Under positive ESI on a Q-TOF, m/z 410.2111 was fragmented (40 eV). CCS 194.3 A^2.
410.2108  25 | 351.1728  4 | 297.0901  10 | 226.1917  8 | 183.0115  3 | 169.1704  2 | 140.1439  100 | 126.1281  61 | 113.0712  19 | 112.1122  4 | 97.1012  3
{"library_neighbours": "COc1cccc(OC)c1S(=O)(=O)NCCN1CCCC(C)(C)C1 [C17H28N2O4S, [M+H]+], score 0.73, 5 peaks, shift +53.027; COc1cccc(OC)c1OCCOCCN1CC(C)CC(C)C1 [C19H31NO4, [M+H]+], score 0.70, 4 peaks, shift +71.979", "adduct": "[M+H]+", "formula": "C20H31N3O4S", "fragments": "351.1728 C18H27N2O3S+; 297.0901 C13H17N2O4S+; 226.1917 C12H24N3O+; 183.0115 C8H7O3S+; 140.1439 C9H18N+; 126.1281 C8H16N+; 113.0712 C5H9N2O+; 112.1122 C7H14N+", "smiles": "CNC(=O)CN(CCN1CCCC(C)(C)C1)S(=O)(=O)c1cccc2c1OCC2"}
